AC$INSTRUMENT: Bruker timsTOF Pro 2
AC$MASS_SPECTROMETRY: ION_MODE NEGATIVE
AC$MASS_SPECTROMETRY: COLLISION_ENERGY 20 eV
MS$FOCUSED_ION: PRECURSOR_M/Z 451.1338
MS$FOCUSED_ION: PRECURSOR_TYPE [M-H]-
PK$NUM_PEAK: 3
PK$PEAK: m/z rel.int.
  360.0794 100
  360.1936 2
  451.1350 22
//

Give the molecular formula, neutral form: C24H24N2O5S. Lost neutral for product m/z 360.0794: C7H7. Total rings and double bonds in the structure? 14. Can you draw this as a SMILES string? c1ccc(COc2ccc(NC(=O)c3cccc(S(=O)(=O)N4CCOCC4)c3)cc2)cc1. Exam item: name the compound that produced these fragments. N-[4-(benzyloxy)phenyl]-3-(morpholine-4-sulfonyl)benzamide.
